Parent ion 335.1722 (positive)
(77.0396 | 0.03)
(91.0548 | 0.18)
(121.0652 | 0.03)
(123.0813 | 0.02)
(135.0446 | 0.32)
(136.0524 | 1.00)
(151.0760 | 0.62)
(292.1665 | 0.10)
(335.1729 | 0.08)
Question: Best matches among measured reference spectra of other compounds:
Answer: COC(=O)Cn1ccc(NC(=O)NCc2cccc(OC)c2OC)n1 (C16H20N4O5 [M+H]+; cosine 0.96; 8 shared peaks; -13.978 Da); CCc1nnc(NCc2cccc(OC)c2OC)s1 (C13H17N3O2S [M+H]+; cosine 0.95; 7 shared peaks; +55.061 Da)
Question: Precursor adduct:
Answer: [M+H]+
Question: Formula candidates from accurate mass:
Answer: C13H23FN4O5 (-1.0 ppm), C8H24ClFN8O3 (+1.6 ppm), C16H22N4O4 (+2.4 ppm), C14H27FN4S2 (-3.6 ppm), C18H29Cl2F (+5.7 ppm); 34 CHNOPSFCl formulas within 10 ppm
Question: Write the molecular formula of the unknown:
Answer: C16H22N4O4
Question: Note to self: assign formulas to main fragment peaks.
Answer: 151.0760 C9H11O2+; 136.0524 C6H6N3O+; 135.0446 C8H7O2+; 91.0548 C7H7+
Question: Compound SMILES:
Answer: COCCn1ccc(NC(=O)NCc2cccc(OC)c2OC)n1
Question: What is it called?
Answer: 1-[(2,3-dimethoxyphenyl)methyl]-3-[1-(2-methoxyethyl)-1H-pyrazol-3-yl]urea
Question: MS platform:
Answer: Bruker timsTOF Pro 2
Question: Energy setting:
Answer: stepped 20/40/60 eV
Question: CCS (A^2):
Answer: 178.3
